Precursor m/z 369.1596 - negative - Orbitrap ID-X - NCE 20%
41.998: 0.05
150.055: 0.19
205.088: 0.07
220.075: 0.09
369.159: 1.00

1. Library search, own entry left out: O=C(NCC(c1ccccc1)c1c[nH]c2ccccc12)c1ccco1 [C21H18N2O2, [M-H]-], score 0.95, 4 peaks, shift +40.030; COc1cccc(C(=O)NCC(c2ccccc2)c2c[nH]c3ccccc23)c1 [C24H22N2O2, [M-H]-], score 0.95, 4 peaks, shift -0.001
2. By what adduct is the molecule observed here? [M-H]-
3. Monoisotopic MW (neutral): 370.1681
4. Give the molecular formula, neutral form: C24H22N2O2
5. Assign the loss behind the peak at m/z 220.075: C9H11NO
6. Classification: Organoheterocyclic compounds / Indoles and derivatives
7. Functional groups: amide, methoxy, benzene ring, indole
8. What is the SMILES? COc1ccccc1C(=O)NCC(c1ccccc1)c1c[nH]c2ccccc12
9. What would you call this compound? N-[2-(1H-indol-3-yl)-2-phenylethyl]-2-methoxybenzamide
